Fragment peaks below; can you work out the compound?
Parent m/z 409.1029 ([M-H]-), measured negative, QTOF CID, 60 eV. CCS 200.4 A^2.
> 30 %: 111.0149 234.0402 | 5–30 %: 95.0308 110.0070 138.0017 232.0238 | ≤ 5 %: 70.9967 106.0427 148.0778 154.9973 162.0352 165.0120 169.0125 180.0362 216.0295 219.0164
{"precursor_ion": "C22H18FN2O3S-", "fragments": "234.0402 C12H9FNOS-, 138.0017 C6H4NOS-, 111.0149 C5H5NS-, 110.0070 C5H4NS-, 95.0308 C6H4F-", "formula": "C22H19FN2O3S", "smiles": "c1c(NC(=O)c2cccc(F)c2)sc(C(=O)N2CCOc3ccccc3C2)c1C"}
